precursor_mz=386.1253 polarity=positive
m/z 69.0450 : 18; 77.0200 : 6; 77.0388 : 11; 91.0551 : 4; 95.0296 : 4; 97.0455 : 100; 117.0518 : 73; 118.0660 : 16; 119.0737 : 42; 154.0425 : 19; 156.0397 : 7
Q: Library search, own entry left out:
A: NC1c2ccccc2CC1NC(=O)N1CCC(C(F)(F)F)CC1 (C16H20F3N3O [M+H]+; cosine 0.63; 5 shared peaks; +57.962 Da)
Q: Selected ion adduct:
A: [M+H]+
Q: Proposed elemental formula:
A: C18H19ClF3N3O
Q: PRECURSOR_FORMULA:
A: C18H20ClF3N3O+
Q: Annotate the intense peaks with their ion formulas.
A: 117.0518 C6H7F2+, 95.0296 C6H4F+, 77.0388 C6H5+, 77.0200 C3H3F2+, 69.0450 C3H5N2+
Q: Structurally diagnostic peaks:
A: 77.0388 = phenyl
Q: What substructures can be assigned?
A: amide, benzene ring, imidazole, trifluoromethyl, aryl chloride
Q: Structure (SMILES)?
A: O=C(NCC(c1ccc(Cl)cc1)n1ccnc1)C1CCCC1C(F)(F)F
Q: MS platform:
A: Bruker timsTOF Pro 2
Q: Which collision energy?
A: 60 eV
Q: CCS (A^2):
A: 187.7
